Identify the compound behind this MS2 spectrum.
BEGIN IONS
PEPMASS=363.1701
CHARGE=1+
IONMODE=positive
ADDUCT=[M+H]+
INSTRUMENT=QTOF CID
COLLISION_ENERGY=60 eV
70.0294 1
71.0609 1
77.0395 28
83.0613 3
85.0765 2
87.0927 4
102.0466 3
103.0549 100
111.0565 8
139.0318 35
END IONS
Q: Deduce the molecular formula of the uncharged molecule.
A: C17H23ClN6O
Q: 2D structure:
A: CC(c1ccccc1Cl)N1CCN(C(=O)c2cn(CCN)nn2)CC1
